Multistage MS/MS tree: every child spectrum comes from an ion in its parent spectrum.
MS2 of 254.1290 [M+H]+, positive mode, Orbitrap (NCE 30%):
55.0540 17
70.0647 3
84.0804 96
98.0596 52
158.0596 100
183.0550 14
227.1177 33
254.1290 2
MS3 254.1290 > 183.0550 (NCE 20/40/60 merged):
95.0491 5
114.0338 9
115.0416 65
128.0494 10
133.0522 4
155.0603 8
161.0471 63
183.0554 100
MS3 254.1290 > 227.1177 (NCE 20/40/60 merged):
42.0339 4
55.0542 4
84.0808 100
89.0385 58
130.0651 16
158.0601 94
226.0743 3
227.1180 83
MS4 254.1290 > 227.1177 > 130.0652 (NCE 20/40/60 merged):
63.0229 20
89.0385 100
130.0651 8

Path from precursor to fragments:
C15H16N3O+ -(C4H9N)-> C11H7N2O+
C15H16N3O+ -(CHN)-> C14H15N2O+ -(C5H7NO)-> C9H8N+
Question: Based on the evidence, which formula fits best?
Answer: C15H15N3O
Question: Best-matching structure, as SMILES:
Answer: N#CCn1c(C(=O)N2CCCC2)cc2ccccc21
